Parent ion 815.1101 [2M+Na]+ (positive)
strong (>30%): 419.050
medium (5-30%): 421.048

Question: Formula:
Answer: C17H12ClF3N4O2
Question: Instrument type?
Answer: Bruker timsTOF Pro 2
Question: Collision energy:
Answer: 20 eV
Question: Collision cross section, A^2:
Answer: 271.8
